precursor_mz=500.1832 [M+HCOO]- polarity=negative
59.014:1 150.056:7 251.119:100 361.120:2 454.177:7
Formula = C27H25N3O4
Groups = amide, benzene ring
Smiles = CC(=O)N1CC(C(=O)N2c3ccccc3CCC2C(=O)Nc2ccccc2)Oc2ccccc21
Instrument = Orbitrap ID-X
Collision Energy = NCE 15%
